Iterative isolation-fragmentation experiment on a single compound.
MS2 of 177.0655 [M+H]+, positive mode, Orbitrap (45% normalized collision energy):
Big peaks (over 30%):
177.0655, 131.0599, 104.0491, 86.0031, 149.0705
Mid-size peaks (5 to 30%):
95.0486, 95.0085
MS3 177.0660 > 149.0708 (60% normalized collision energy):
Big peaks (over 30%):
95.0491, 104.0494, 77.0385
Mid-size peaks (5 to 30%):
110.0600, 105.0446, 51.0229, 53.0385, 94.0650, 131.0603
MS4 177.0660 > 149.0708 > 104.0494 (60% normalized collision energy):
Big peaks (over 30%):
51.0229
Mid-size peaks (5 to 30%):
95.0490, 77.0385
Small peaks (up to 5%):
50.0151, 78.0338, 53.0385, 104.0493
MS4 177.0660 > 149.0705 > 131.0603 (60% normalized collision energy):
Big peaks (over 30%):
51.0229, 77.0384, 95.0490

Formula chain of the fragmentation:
C9H9N2O2+ -(CO)-> C8H9N2O+ -(CH3NO)-> C7H6N+
C9H9N2O2+ -(CO)-> C8H9N2O+ -(H2O)-> C8H7N2+
Formula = C9H8N2O2
Smiles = Cc1ccn2cc(C(=O)O)nc2c1
